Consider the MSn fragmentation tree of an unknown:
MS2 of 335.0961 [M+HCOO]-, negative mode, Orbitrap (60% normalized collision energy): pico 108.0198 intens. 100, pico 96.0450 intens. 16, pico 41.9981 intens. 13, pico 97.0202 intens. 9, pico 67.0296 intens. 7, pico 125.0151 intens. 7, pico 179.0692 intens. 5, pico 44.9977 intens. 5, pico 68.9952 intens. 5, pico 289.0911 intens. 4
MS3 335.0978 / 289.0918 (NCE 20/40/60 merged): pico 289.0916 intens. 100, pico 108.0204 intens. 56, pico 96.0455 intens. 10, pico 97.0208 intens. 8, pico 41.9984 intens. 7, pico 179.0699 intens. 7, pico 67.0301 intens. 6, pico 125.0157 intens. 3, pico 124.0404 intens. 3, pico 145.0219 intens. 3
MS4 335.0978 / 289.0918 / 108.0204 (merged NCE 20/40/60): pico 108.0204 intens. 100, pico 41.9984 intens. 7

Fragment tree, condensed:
C12H14F3N4O4-, minus CH2O2 gives C11H12F3N4O2-, minus C7H10F3NO gives C4H2N3O-
- Assigned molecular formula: C11H13F3N4O2
- Proposed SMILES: O=C1CCCC(C(=O)Nc2cnn(CC(F)(F)F)c2)N1
